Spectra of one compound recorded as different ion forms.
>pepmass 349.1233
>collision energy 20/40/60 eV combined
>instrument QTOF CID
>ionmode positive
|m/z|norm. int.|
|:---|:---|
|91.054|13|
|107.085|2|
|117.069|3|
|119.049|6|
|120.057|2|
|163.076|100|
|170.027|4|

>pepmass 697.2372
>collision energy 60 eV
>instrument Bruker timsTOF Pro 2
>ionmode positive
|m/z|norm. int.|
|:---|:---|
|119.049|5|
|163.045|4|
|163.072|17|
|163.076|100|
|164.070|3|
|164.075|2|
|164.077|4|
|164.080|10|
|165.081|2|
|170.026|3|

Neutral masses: 348.1160 from 349.1233 as [M+H]+, 348.1150 from 697.2372 as [2M+H]+.
Which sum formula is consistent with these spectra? C17H20N2O4S
Peak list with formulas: from the [2M+H]+ precursor, 163.076 C10H11O2+; 119.049 C8H7O+
Translate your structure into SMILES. Cc1csc(=O)n1CCC(=O)NC(C)c1ccc2c(c1)OCCO2
